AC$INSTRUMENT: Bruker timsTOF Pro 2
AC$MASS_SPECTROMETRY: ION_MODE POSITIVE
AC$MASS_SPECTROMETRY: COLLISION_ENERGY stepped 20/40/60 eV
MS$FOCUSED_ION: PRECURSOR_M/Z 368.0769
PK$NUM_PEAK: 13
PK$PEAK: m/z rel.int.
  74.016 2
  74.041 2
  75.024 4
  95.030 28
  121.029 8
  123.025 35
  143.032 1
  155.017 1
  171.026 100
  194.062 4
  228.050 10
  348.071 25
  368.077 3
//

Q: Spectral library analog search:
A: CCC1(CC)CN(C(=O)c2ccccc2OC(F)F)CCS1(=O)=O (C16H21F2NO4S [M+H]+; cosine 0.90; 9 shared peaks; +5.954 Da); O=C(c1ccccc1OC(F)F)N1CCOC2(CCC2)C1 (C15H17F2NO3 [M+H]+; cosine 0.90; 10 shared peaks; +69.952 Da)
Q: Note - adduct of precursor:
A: [M+H]+
Q: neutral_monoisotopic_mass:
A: 367.0690
Q: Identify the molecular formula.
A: C17H15F2NO4S
Q: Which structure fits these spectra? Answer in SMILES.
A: O=C(c1ccccc1OC(F)F)N1CCS(=O)(=O)c2ccccc2C1
